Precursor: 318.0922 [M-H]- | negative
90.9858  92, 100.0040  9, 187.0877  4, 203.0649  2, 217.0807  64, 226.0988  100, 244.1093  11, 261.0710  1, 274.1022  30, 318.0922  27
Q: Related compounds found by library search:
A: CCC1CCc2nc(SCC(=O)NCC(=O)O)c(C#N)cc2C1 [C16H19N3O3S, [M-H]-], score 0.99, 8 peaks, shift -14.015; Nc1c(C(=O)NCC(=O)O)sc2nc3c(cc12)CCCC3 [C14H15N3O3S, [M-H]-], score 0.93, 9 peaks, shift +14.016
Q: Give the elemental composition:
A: C15H17N3O3S
Q: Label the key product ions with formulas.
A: 274.1022 C14H16N3OS-; 217.0807 C12H13N2S-; 100.0040 C3H2NO3-
Q: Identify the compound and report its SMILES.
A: N#Cc1cc2c(nc1SCC(=O)NCC(=O)O)CCCCC2
Q: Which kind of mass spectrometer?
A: Orbitrap ID-X
Q: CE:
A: NCE 20%
